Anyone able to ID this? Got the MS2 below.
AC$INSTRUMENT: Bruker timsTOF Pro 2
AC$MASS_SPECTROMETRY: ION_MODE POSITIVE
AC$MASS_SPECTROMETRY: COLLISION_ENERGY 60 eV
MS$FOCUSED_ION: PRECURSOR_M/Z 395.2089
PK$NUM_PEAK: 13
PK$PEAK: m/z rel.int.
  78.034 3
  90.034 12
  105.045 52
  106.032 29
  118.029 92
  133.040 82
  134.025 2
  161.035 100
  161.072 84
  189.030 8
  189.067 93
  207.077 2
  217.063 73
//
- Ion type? [M+H]+
- Calc. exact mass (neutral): 394.2005
- Write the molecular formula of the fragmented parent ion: C22H27N4O3+
- What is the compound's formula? C22H26N4O3
- What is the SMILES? CCn1c(=O)[nH]c2cc(C(=O)NCC(N)c3ccc(C(C)C)cc3)ccc2c1=O
- Best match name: N-{2-amino-2-[4-(propan-2-yl)phenyl]ethyl}-3-ethyl-2,4-dioxo-1,2,3,4-tetrahydroquinazoline-7-carboxamide
